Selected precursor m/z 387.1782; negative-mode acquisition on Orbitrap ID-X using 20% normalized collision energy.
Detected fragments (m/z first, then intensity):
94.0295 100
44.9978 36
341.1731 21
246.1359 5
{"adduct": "[M+HCOO]-", "formula": "C17H22N6O2", "fragments": "341.1731 C17H21N6O2-; 246.1359 C12H16N5O-; 94.0295 C5H4NO-", "smiles": "Cc1nc2n(n1)CC(NC(=O)N1CCC(Oc3ccncc3)C1)CC2"}
